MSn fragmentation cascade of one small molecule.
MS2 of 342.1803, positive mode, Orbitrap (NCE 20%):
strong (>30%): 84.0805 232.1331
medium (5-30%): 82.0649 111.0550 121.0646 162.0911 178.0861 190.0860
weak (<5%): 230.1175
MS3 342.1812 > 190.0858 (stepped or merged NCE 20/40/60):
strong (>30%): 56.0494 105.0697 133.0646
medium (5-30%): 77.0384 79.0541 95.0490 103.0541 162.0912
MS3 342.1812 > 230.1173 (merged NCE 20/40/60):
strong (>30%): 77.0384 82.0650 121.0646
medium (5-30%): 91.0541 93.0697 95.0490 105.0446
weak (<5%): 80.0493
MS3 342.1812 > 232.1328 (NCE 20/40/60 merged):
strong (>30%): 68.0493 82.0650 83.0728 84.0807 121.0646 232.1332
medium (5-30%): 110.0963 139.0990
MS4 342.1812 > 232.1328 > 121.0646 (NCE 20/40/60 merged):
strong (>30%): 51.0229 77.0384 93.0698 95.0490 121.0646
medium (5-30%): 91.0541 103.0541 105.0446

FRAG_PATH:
C19H24N3O3+ -(C8H12N2O)-> C11H12NO2+
C19H24N3O3+ -(C5H8N2O)-> C14H16NO2+
C19H24N3O3+ -(C5H6N2O)-> C14H18NO2+ -(C6H9NO)-> C8H9O+
Adduct	[M+H]+
Formula	C19H23N3O3
Smiles	Cc1cnc(OC2CCN(C(=O)C(C)Oc3ccccc3)CC2)nc1
